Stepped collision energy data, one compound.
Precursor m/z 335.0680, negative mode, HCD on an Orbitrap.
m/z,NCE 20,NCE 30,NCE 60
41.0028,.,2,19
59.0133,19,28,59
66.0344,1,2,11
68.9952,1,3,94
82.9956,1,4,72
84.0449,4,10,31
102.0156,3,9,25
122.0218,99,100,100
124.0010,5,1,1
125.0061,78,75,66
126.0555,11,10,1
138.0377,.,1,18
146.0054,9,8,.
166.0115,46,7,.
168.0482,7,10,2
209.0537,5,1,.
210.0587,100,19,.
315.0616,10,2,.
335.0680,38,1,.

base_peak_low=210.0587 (C10H12NO2S-); base_peak_high=122.0218 (C4H3F3N-)
1. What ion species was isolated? [M-H]-
2. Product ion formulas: 315.0616 C13H13F2N2O3S-; 210.0587 C10H12NO2S-; 126.0555 C6H8NO2-; 122.0218 C4H3F3N-; 102.0156 C4H2F2N-; 84.0449 C4H6NO-; 82.9956 C4H3S-; 68.9952 CF3-
3. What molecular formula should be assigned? C13H15F3N2O3S
4. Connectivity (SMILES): O=C(CC(=O)N1CCOC(c2cccs2)C1)NCC(F)(F)F
